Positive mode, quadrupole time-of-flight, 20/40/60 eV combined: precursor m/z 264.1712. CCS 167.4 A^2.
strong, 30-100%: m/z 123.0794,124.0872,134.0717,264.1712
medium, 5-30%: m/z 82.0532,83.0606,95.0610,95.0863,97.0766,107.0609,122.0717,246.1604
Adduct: [M+H]+
Elemental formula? C14H21N3O2
Give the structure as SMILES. Cc1nccc(CNC(=O)C(O)C2CCCCC2)n1
